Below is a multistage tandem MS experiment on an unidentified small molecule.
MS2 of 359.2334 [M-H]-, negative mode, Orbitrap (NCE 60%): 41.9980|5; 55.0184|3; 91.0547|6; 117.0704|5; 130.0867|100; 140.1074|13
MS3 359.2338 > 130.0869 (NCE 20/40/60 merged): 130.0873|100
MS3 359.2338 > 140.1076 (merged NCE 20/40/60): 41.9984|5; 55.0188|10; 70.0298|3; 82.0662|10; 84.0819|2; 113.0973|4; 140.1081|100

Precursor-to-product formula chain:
C21H31N2O3- -(C15H19NO)-> C6H12NO2-
C21H31N2O3- -(C13H17NO2)-> C8H14NO-
{"formula": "C21H32N2O3", "smiles": "N1(C(C)C(=O)NC(C(=O)O)C(C)CC)CCC(Cc2ccccc2)CC1"}
